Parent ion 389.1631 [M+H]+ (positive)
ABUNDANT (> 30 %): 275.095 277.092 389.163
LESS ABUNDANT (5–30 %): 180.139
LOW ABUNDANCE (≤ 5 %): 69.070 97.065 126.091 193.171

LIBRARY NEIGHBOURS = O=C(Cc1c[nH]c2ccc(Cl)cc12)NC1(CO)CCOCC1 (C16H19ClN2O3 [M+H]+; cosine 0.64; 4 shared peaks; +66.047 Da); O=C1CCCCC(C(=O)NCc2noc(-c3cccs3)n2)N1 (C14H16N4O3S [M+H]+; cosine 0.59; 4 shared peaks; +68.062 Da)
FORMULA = C21H25ClN2O3
FRAGMENTS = 275.095 C15H16ClN2O+; 180.139 C11H18NO+
SMILES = N(C)(CC1CCCN1C(=O)C1(C)CCC1)C(=O)c1cc2cccc(Cl)c2o1
INSTRUMENT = Bruker timsTOF Pro 2
COLLISION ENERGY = 20 eV
CCS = 196.9
